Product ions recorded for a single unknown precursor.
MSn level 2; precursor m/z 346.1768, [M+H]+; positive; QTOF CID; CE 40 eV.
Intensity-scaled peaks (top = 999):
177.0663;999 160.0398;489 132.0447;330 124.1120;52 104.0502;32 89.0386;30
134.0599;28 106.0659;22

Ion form [M+H]+; neutral M computed as 346.1768 - 1.0073 = 345.1695.
Formula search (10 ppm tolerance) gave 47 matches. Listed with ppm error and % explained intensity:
C18H23N3O4 +1.9 ppm, 100%
C16H28FN3S2 -3.9 ppm, 82%
C16H20FN7O -5.3 ppm, 100%
C9H22F3N9S +7.0 ppm, 96%
Candidate C18H23N3O4 preferred (+1.9 ppm, RDBE 9); candidates such as C16H20FN7O achieve the same coverage only with more heteroatom kinds.
How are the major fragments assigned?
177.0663 C9H9N2O2+, loss of C9H15NO2
160.0398 C9H6NO2+, loss of C9H18N2O2
132.0447 C8H6NO+, loss of C10H18N2O3
124.1120 C8H14N+, loss of C10H10N2O4
104.0502 C7H6N+, loss of C11H18N2O4
Substructure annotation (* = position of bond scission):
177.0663 *C(=O)c1ccc(CNC(N)=O)cc1
160.0398 *C(=O)NCc1ccc(C(*)=O)cc1
124.1120 *C1CC2CCCCC2N1*
104.0502 *NCc1ccc(*)cc1
Solution: 1-{4-[(carbamoylamino)methyl]benzoyl}-octahydro-1H-indole-2-carboxylic acid (C18H23N3O4), SMILES NC(=O)NCc1ccc(C(=O)N2C(C(=O)O)CC3CCCCC32)cc1.
